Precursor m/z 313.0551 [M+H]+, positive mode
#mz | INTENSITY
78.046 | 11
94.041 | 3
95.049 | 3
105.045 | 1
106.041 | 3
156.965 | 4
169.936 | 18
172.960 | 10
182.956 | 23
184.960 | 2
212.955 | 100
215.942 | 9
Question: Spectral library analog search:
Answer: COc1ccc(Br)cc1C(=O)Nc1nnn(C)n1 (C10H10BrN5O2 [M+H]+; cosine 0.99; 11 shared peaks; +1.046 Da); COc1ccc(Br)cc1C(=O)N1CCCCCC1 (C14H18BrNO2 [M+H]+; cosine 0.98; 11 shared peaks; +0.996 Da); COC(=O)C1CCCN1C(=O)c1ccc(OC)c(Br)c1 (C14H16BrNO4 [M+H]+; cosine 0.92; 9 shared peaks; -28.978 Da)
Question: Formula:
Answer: C13H17BrN2O2
Question: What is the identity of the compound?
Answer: 1-(5-bromo-2-methoxybenzoyl)-4-methylpiperazine
Question: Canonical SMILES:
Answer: COc1ccc(Br)cc1C(=O)N1CCN(C)CC1
Question: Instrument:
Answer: Orbitrap ID-X
Question: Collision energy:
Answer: NCE 60%
